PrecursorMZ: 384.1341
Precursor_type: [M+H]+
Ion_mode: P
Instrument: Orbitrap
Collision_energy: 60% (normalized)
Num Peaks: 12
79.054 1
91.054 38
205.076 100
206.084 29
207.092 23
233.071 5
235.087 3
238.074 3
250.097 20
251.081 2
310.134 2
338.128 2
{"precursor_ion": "C23H18N3O3+", "fragments": "206.084 C14H10N2+; 205.076 C14H9N2+; 91.054 C7H7+", "formula": "C23H17N3O3", "rdbe": "17", "groups": "carboxylic acid, amide, benzene ring, pyridine", "smiles": "O=C(NC(C(=O)O)c1ccccc1)c1cc(-c2ccccn2)nc2ccccc12"}
